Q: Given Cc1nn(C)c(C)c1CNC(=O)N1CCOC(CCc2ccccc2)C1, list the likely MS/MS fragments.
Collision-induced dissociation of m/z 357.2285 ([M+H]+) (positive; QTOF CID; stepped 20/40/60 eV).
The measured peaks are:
mass/charge  Abundance  Annotation
91.055  3  C7H7+
109.077  6  C6H9N2+
111.092  56  C6H11N2+
123.092  100  C7H11N2+
131.086  9  C10H11+
166.098  61  C8H12N3O+
218.118  2  C13H16NO2+
357.229  82  C20H29N4O2+
Collision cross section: 177.7
